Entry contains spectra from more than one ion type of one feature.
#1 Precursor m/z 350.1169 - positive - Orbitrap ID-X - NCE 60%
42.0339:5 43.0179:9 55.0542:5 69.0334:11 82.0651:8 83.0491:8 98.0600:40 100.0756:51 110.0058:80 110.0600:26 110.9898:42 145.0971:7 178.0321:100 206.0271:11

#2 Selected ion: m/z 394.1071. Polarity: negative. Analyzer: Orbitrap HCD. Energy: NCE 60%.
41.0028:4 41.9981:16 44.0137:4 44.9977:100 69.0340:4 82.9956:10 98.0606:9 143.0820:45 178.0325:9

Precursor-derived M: 349.1096 from 350.1169 as [M+H]+; 349.1089 from 394.1071 as [M+HCOO]-.
Question: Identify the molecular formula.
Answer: C16H19N3O4S
Question: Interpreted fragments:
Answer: from the [M+HCOO]- precursor, 178.0325 C9H8NOS-; 143.0820 C6H11N2O2-; 98.0606 C5H8NO-; 82.9956 C4H3S-; 41.9981 CNO-
Question: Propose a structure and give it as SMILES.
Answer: Cc1oc(-c2cccs2)nc1CC(=O)N1CCC(O)(C(N)=O)CC1
